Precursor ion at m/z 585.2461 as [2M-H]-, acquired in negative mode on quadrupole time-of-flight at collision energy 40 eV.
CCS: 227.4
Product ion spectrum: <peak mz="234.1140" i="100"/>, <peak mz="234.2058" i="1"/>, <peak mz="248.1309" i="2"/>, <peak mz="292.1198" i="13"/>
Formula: C15H19NO5
Precursor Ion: C30H37N2O10-
Fragments: 292.1198 C15H18NO5-; 234.1140 C13H16NO3-
Smiles: COC1CCCC1NC(=O)c1ccc(OCC(=O)O)cc1
Name: rac-2-(4-{[(1R,2R)-2-methoxycyclopentyl]carbamoyl}phenoxy)acetic acid
